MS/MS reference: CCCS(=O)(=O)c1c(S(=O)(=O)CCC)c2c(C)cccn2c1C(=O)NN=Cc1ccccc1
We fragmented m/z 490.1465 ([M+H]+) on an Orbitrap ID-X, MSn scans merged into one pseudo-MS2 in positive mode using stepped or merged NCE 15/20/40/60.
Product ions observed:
107.0730|8
130.0651|13
131.0730|37
136.0217|7
145.0887|12
146.0602|12
150.0373|10
157.0522|15
158.0601|13
160.0217|14
178.0323|16
190.0500|16
222.0221|54
237.0818|43 C12H15NO2S+
241.9942|14
264.0688|20 C13H14NO3S+
280.0877|19
328.0307|31 C13H14NO5S2+
344.0984|41 C15H22NO4S2+
370.0774|100 C16H20NO5S2+
